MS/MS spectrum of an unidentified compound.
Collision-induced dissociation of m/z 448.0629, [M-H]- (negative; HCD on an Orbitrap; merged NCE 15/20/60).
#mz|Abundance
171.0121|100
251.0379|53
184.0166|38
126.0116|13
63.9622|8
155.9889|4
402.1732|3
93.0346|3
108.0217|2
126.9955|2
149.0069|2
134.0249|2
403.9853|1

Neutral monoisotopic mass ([M-H]-): 448.0629 + 1.0073 = 449.0702 Da
Of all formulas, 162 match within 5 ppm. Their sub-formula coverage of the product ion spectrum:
C14H19F4N3O5S2 -0.1 ppm, 98%
C21H20ClNO6S +0.4 ppm, 98%
C12H16FN9O5S2 +0.4 ppm, 98%
C16H17F2N3O8S -0.6 ppm, 98%
C12H13F6N7O3S -0.7 ppm, 98%
Fragment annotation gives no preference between C21H20ClNO6S and C14H19F4N3O5S2; C21H20ClNO6S is the formula (+0.4 ppm, RDBE 12).
Fragment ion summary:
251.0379 C12H11O4S-, loss of C9H8ClNO2
184.0166 C8H7ClNO2-, loss of C13H12O4S
171.0121 C7H7O3S-, loss of C14H12ClNO3
63.9622 O2S-, loss of C21H19ClNO4
Pieces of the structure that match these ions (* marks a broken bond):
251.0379 *C(c1ccco1)S(=O)(=O)c1ccc(OC)cc1
184.0166 *NC(=O)COc1ccc(Cl)cc1
171.0121 *S(=O)(=O)c1ccc(OC)cc1
Assigned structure COc1ccc(S(=O)(=O)C(CNC(=O)COc2ccc(Cl)cc2)c2ccco2)cc1; molecular formula C21H20ClNO6S.
